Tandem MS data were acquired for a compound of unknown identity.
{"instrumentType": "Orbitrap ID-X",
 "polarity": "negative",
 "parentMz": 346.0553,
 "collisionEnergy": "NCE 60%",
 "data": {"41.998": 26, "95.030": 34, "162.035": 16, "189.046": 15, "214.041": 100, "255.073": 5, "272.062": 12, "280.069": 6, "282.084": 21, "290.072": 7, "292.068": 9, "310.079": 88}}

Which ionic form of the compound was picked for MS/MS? [M+Cl]-
What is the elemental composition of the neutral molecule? C17H11F2N3O
Functional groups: amide; benzene ring; pyrimidine; aryl fluoride
Deduced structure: O=C(Nc1cnc(-c2ccc(F)cc2)nc1)c1ccc(F)cc1
